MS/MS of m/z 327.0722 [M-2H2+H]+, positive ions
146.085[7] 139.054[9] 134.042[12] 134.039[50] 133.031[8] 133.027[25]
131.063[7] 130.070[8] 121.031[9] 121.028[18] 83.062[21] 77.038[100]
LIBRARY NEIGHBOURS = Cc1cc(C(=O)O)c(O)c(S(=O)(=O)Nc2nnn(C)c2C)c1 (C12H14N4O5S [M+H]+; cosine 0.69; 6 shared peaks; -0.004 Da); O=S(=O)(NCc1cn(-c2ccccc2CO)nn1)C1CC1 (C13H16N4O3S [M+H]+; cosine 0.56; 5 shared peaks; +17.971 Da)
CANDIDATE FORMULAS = C16H15FN4OS (+3.5 ppm), C12H15FN4O6 (-4.1 ppm), C12H20F2O6S (+4.1 ppm); 72 CHNOPSFCl formulas within 10 ppm
FORMULA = C16H15FN4OS
FRAGMENTS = 134.039 C8H5FN+; 83.062 C4H7N2+; 77.038 C6H5+
GROUPS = amide; tertiary amine; nitrile; benzene ring; pyrrolidine; thiazole; aryl fluoride
SMILES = c1cnc(NC(=O)C2CCCN2Cc2ccc(F)cc2C#N)s1
INSTRUMENT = Bruker timsTOF Pro 2
COLLISION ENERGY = 60 eV
